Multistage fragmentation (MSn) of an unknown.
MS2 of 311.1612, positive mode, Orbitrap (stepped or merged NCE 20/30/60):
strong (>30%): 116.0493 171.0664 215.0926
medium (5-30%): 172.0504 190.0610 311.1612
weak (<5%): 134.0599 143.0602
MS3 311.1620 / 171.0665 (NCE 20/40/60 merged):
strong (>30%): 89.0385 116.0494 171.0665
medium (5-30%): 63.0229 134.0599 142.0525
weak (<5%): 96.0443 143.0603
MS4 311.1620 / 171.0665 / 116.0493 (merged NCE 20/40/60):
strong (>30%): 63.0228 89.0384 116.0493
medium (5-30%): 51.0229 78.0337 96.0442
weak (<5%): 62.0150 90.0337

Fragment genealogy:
C16H19N6O+, minus C7H12N2O gives C9H7N4+, minus CHN3 gives C8H6N+
Adduct	[M+H]+
Formula	C16H18N6O
Smiles	c1(-c2cc(C(=O)NCCn3nc(C)cc3C)[nH]n2)ccccn1
